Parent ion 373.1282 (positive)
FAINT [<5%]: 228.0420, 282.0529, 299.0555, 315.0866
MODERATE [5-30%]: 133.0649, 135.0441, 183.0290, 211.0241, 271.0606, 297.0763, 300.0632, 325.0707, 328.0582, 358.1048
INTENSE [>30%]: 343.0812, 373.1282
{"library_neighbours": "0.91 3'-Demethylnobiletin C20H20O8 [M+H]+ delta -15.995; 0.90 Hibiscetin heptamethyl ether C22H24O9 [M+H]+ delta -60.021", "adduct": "[M+H]+", "formula": "C20H20O7", "class": "Flavonoids / O-methylated flavonoids", "groups": "methoxy; benzene ring", "name": "Tangeretin", "smiles": "COc1ccc(-c2cc(=O)c3c(OC)c(OC)c(OC)c(OC)c3o2)cc1", "main_family": "Rutaceae", "instrument": "Orbitrap ID-X", "collision_energy": "stepped or merged NCE 20/45/60"}
